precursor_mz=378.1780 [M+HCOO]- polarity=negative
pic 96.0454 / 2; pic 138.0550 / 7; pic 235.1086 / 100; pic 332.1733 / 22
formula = C16H23N5O3
neutral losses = CH2O2 (formic acid from the adduct) to 332.1733
groups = amide; alcohol; tertiary amine; piperidine; furan
smiles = Cn1cnnc1CC1(O)CCCN(CC(=O)NCc2ccco2)C1
instrument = Bruker timsTOF Pro 2
collision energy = 20 eV
ccs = 187.8
